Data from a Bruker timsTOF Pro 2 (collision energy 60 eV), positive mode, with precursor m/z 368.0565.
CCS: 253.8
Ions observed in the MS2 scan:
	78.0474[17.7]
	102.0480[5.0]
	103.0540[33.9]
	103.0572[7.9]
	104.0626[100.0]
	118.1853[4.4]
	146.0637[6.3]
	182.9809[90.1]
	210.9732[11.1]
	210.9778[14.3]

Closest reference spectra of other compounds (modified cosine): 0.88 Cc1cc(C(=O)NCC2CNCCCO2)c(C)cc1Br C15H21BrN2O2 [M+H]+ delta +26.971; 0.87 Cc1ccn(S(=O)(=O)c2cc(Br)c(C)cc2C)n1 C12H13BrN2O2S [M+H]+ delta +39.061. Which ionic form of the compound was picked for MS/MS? [M+Na]+. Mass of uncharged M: 345.0671. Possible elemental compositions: C17H15NO5S (+0.5 ppm), C15H17F2NO2S2 (+1.2 ppm), C13H8F5N5O (+6.9 ppm); 92 CHNOPSFCl formulas within 10 ppm. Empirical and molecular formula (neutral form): C17H15NO5S. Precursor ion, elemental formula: C17H15NNaO5S+. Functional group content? carboxylic acid; aniline nitrogen; sulfonamide; benzene ring. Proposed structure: O=C(O)c1cccc2c1N(S(=O)(=O)c1ccc3c(c1)CCO3)CC2. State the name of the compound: 1-(2,3-dihydro-1-benzofuran-5-sulfonyl)-2,3-dihydro-1H-indole-7-carboxylic acid.
